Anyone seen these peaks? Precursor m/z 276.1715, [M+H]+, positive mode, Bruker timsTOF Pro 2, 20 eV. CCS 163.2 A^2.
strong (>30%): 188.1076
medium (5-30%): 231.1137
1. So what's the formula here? C15H21N3O2
2. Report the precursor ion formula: C15H22N3O2+
3. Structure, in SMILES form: CN(C)C(=O)NC(CN1CCCC1=O)c1ccccc1
